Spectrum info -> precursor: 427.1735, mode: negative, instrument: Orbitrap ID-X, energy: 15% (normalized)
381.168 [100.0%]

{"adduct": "[M+HCOO]-", "candidate_formulas": "C19H22N6O3 (-0.1 ppm), C17H24F2N6S (+0.5 ppm), C13H28Cl2N8O (-2.7 ppm), C16H29ClF2N4S (-4.3 ppm); 41 CHNOPSFCl formulas within 5 ppm", "formula": "C19H22N6O3", "fragments": "381.168 C19H21N6O3-", "neutral_losses": "CH2O2 (formic acid from the adduct) to 381.168", "smiles": "Cn1c(N2CCC(NC(=O)Cn3cnc4ccccc43)C2)cc(=O)n(C)c1=O"}
